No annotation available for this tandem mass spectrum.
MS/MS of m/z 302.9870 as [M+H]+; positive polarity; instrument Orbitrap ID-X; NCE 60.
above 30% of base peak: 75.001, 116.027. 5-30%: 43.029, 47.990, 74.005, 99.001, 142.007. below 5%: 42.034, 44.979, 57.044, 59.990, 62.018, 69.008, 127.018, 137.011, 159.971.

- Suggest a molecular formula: C10H8Cl2N4OS
- Substructures: urea, benzene ring, aryl chloride
- SMILES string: Cc1nnc(NC(=O)Nc2ccc(Cl)c(Cl)c2)s1
